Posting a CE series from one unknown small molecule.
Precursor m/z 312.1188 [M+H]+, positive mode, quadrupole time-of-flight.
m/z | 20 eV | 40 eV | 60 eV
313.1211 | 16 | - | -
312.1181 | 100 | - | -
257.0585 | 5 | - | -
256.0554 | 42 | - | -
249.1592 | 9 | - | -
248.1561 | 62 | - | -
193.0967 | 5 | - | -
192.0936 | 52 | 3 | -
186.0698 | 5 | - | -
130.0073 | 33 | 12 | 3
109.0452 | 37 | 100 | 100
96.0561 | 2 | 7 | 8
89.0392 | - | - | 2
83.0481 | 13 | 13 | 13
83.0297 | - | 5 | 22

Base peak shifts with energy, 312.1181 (C14H19FN3O2S+) first, then 109.0452 (C7H6F+) at the top of the ramp.
1. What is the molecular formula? C14H18FN3O2S
2. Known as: 1-(3-fluorophenyl)-N-[1-(2-methylpropyl)-1H-pyrazol-5-yl]methanesulfonamide
3. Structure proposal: n1(CC(C)C)nccc1NS(=O)(=O)Cc1cccc(F)c1
